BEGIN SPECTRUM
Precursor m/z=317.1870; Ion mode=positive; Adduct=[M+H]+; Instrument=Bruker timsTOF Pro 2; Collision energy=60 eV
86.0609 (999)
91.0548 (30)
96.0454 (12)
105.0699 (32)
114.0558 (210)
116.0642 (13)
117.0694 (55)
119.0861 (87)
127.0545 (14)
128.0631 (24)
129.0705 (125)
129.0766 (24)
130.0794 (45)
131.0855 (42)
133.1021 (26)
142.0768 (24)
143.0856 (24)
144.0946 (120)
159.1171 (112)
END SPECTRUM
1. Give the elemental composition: C18H24N2O3
2. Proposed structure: Cc1ccc(C)c(C2CCCN2C(=O)CN2CCOCC2=O)c1
3. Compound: 4-{2-[2-(2,5-dimethylphenyl)pyrrolidin-1-yl]-2-oxoethyl}morpholin-3-one
